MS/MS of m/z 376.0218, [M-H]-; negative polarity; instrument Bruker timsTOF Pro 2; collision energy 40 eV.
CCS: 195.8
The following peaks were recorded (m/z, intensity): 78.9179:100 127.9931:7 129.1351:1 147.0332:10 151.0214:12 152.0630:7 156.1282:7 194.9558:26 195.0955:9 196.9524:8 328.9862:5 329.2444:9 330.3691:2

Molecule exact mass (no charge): 377.0288
Which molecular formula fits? C15H13BrFN5O
Which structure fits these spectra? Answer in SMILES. FCCn1cc(Nc2cc(Oc3ccccc3Br)ncn2)cn1
